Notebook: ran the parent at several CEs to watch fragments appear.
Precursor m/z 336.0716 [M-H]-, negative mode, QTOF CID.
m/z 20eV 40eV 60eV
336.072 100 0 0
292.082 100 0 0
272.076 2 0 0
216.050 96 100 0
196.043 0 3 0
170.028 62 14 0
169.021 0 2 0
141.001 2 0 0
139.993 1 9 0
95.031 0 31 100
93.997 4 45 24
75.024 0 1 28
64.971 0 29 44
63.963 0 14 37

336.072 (C16H15FNO4S-) is most intense at low collision energy but is overtaken by 95.031 (C6H4F-) at high collision energy.
fragments	292.082 C15H15FNO2S-, 216.050 C9H11FNO2S-, 170.028 C7H8NO2S-, 95.031 C6H4F-, 93.997 CH4NO2S-, 75.024 C6H3-, 64.971 HO2S-, 63.963 O2S-
formula	C16H16FNO4S
smiles	c1ccc(C(C)N(C)S(=O)(=O)c2cccc(C(=O)O)c2)c(F)c1
